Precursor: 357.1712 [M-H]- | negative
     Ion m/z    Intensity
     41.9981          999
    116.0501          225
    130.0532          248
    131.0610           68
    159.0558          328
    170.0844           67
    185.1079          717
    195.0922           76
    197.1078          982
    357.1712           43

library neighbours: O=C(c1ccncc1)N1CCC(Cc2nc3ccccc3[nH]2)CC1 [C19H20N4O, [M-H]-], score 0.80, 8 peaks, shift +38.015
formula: C22H22N4O
precursor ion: C22H21N4O-
fragments: 197.1078 C13H13N2-, 195.0922 C13H11N2-, 185.1079 C12H13N2-, 159.0558 C9H7N2O-, 131.0610 C8H7N2-, 130.0532 C8H6N2-, 116.0501 C8H6N-, 41.9981 CNO-
name: 4-{4-[(1H-1,3-benzodiazol-2-yl)methyl]piperidine-1-carbonyl}-3-methylbenzonitrile
smiles: Cc1cc(C#N)ccc1C(=O)N1CCC(Cc2nc3ccccc3[nH]2)CC1
instrument: Orbitrap ID-X
collision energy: NCE 45%
